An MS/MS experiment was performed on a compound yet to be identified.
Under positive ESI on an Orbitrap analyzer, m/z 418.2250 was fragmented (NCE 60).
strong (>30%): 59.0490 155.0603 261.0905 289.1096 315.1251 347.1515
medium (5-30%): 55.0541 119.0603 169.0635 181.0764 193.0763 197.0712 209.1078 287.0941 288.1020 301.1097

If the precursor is [M+H]+, then M = 418.2250 - 1.0073 = 417.2177 Da.
At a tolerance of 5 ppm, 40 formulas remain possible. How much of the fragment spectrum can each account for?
C22H32N3O3P -1.0 ppm, 90%
C23H32ClN3O2 -1.4 ppm, 87%
C24H27N5O2 +3.0 ppm, 100%
C16H31N7O4S +4.6 ppm, 89%
Fragments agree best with C24H27N5O2, which has 14 rings plus double bonds and a +3.0 ppm error.
Formulas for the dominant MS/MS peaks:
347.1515 C20H19N4O2+, loss of C4H9N
315.1251 C19H15N4O+, loss of C5H13NO
301.1097 C18H13N4O+, loss of C6H15NO
289.1096 C17H13N4O+, loss of C7H15NO
287.0941 C17H11N4O+, loss of C7H17NO
209.1078 C14H13N2+, loss of C10H15N3O2
155.0603 C10H7N2+, loss of C14H21N3O2
59.0490 C3H7O+, loss of C21H21N5O
55.0541 C4H7+, loss of C20H21N5O2
Fragmentation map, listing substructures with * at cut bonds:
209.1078 *c1ccc2cccc(N3CCC(*)CC3)c2n1
59.0490 *CCOC
All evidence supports C24H27N5O2 with the connectivity COCCOc1ccc2c(c1)ncn2-c1ccc2cccc(N3CCC(N)CC3)c2n1.
